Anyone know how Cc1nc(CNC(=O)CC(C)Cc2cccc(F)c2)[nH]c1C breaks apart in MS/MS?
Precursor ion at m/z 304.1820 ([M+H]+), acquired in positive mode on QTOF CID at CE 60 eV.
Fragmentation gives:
<mz>68.050</mz><i>62</i>
<mz>83.030</mz><i>37</i>
<mz>97.077</mz><i>28</i>
<mz>109.045</mz><i>374</i>
<mz>109.076</mz><i>1000</i>
<mz>146.053</mz><i>48</i>
Collision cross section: 168.1
